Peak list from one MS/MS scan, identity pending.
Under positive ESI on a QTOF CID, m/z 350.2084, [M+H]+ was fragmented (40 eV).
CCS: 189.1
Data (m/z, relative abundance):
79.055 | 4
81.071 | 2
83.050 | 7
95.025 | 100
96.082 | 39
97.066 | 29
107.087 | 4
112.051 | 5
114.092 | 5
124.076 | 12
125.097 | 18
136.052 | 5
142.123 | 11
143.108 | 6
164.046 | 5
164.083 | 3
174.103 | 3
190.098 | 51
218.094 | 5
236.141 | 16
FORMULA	C18H27N3O4
SMILES	CCOC1CC(NC(=O)c2ccnn2C2CCCC2)(C(=O)O)C1(C)C
